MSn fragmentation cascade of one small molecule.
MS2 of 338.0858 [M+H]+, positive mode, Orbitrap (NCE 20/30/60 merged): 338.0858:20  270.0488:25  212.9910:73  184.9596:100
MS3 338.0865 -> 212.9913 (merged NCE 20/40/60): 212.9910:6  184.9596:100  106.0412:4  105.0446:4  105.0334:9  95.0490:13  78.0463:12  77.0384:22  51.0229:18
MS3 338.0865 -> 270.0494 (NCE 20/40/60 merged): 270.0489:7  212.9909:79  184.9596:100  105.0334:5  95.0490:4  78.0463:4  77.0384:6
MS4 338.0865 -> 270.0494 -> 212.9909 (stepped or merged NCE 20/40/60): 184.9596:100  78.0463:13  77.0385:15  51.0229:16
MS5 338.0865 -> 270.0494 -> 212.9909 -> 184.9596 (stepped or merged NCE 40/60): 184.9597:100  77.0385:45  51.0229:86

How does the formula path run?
C15H21BrN3O+ -(C6H11N3)-> C9H10BrO+
C15H21BrN3O+ -(C3H4N2)-> C12H17BrNO+ -(C3H7N)-> C9H10BrO+ -(C2H4)-> C7H6BrO+
Composition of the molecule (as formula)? C15H20BrN3O
Write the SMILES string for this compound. N(CCCn1ccnc1)Cc1ccc(OCC)c(Br)c1
